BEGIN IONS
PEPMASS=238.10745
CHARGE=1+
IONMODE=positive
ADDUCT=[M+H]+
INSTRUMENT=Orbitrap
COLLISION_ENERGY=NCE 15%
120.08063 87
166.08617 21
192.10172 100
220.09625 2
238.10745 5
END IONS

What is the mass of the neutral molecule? 237.1001. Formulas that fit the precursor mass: C12H15NO4 (+0.3 ppm), C7H16ClN5O2 (+3.9 ppm), C9H16FNO5 (-4.5 ppm); 5 CHNOPSFCl formulas within 5 ppm. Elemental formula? C12H15NO4. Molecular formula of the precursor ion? C12H16NO4+. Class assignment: Carboxylic acids and derivatives. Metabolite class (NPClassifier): Amino acids and Peptides / Small peptides. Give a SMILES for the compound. C(c1ccccc1)C(NC(=O)C(C)O)C(=O)O. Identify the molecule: N-lactoyl-phenylalanine. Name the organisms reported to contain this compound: Mus musculus, Homo sapiens and others.
